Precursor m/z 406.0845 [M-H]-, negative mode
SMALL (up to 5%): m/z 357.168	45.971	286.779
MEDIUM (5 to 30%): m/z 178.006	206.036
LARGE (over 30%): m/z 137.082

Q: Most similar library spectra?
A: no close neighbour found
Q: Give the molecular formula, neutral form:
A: C18H19Cl2N5O2
Q: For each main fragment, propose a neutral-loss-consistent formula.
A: 178.006 C9H5ClNO-; 137.082 C6H9N4-
Q: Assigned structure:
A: n1nc2n(c1NC(=O)C1CCCN1C(=O)c1cc(Cl)cc(Cl)c1)CCCC2
Q: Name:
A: 1-(3,5-dichlorobenzoyl)-N-{5H,6H,7H,8H-[1,2,4]triazolo[4,3-a]pyridin-3-yl}pyrrolidine-2-carboxamide
Q: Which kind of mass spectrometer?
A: Bruker timsTOF Pro 2
Q: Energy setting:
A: 60 eV
Q: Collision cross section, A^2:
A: 195.4
